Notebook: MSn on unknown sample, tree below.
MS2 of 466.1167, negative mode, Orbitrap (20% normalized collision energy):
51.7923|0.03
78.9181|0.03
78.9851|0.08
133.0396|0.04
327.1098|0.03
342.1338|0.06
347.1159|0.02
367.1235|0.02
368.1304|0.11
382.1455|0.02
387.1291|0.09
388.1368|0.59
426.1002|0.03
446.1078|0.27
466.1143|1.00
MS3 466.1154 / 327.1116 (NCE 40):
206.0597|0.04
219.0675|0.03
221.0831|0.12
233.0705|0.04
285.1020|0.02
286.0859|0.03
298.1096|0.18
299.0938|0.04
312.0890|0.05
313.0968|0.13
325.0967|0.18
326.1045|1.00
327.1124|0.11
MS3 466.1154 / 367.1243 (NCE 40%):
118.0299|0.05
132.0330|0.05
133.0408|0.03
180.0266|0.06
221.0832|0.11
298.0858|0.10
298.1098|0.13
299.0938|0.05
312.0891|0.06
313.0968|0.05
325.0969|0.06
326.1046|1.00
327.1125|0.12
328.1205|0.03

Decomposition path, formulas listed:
C20H19F3N5O3S-, minus CF3NO gives C19H19N4O2S-
- Precursor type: [M-H]-
- what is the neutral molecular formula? C20H20F3N5O3S
- Give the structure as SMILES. CN(c1cccc(CNc2nc(Nc3ccc(O)cc3)ncc2C(F)(F)F)c1)S(C)(=O)=O
